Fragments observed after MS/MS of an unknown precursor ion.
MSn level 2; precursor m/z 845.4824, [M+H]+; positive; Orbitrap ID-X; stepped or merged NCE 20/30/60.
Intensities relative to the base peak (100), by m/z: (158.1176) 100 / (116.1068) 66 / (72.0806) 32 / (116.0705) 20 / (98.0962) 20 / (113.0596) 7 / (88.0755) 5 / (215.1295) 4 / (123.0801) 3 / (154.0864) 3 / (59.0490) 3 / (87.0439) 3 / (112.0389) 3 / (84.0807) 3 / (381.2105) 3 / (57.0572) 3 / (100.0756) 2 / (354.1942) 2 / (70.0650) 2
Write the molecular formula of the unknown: C43H65FN6O10
What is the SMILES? CCC1OC(=O)C(C)(F)C(=O)C(C)C(OC2OC(C)CC(N(C)C)C2O)C(C)(OC)CC(C)C(=O)C(C)C2N(CCCCn3cc(-c4cccc(N)c4)nn3)C(=O)OC12C
Compound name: Solithromycin
